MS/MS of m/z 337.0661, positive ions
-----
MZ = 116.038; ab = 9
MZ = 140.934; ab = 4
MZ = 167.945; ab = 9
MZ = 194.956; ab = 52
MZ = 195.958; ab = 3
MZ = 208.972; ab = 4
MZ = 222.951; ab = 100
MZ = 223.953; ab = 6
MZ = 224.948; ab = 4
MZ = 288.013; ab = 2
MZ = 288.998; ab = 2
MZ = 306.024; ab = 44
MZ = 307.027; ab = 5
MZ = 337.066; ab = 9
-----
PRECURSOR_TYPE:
[M+H]+
Formula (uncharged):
C14H17BrN4O
Q: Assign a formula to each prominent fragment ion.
306.024 C13H13BrN3O+, 222.951 C8H4BrN2O+, 194.956 C7H4BrN2+, 116.038 C7H4N2+
What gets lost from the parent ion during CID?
CH5N (methylamine) to 306.024
Inferred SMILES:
c1c(Br)cc2[nH]cnc2c1C(=O)N(C)C(CN)C1CC1
Assigned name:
N-(2-amino-1-cyclopropylethyl)-6-bromo-N-methyl-1H-1,3-benzodiazole-4-carboxamide
Instrument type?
Bruker timsTOF Pro 2
Which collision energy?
stepped 20/40/60 eV
CCS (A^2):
177.3
